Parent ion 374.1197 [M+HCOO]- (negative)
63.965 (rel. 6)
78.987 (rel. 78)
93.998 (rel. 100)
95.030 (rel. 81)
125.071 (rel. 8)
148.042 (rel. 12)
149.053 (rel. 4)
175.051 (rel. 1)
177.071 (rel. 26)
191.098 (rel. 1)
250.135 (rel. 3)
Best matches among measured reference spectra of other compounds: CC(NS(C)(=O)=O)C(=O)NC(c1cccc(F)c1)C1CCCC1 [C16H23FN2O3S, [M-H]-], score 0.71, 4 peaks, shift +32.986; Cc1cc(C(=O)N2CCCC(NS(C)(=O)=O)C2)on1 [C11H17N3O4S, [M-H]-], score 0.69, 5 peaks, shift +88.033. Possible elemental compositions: C14H20FN3O3S (+1.7 ppm), C12H17F2N7S (-5.8 ppm), C22H19NS (-7.1 ppm), C11H24FN3O3S2 (-8.6 ppm); 53 CHNOPSFCl formulas within 10 ppm. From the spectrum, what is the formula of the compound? C14H20FN3O3S. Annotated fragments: 95.030 C6H4F-; 93.998 CH4NO2S-; 78.987 CH3O2S-. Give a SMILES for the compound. CS(=O)(=O)N1CCC(CNC(=O)NCc2ccc(F)cc2)C1. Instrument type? Bruker timsTOF Pro 2. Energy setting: 60 eV. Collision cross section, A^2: 183.4.
